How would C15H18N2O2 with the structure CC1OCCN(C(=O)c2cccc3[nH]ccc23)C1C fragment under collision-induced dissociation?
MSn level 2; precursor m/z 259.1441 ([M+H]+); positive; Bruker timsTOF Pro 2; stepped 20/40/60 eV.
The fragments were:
259.145	14	C15H19N2O2+
144.045	100	C9H6NO+
116.050	78	C8H6N+
89.039	18
CCS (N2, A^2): 157.5
